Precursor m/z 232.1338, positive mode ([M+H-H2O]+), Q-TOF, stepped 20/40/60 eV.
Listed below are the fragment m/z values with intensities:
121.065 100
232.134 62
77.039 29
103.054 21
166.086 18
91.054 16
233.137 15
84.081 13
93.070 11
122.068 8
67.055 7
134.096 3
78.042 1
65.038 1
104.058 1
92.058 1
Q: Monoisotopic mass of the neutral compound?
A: 249.1365
Q: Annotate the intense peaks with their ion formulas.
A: 166.086 C9H12NO2+, 121.065 C8H9O+, 103.054 C8H7+, 93.070 C7H9+, 91.054 C7H7+, 84.081 C5H10N+, 77.039 C6H5+, 67.055 C5H7+
Q: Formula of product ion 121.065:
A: C8H9O+
Q: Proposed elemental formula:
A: C14H19NO3
Q: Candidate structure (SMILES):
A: CC(C(=O)NC1CCC(O)C1)c1cccc(O)c1
